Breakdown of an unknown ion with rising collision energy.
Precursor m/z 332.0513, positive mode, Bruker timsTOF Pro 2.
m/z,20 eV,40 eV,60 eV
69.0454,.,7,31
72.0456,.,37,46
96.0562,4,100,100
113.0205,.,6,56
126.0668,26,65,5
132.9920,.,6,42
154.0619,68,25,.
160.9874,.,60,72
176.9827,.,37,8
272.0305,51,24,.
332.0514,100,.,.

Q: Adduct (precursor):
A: [M+H]+
Q: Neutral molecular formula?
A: C12H11F2N3O4S
Q: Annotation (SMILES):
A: c1cc(S(=O)(=O)Nc2cnn(CC(=O)OC)c2)c(F)cc1F
